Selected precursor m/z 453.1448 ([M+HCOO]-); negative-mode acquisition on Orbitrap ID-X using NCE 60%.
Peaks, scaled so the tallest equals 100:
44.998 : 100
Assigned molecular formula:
C18H24N4O5S
Structural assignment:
COC(=O)c1ccc(Cn2nc(C3CCN(S(C)(=O)=O)CC3)n(C)c2=O)cc1
